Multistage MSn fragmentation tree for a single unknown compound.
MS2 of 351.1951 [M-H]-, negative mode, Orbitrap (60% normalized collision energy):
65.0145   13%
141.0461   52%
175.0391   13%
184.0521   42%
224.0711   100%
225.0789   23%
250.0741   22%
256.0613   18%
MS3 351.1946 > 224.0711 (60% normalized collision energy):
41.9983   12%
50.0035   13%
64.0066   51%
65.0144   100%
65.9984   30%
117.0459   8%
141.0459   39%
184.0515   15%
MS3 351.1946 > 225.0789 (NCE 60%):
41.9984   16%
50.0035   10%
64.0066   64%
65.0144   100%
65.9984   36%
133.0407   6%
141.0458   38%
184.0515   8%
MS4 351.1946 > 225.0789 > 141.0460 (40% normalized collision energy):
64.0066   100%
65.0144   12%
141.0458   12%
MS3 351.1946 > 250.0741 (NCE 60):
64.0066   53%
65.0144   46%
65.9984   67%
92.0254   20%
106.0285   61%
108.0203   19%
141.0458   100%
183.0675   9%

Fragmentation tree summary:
C19H23N6O- -(C7H15N2)-> C12H8N4O-
C19H23N6O- -(C7H14N2)-> C12H9N4O-
C19H23N6O- -(C6H15N)-> C13H8N5O-
FORMULA	C19H24N6O
SMILES	CCN1CCN(Cc2nc3c(cnn3-c3ccccc3)c(=O)[nH]2)CC1C
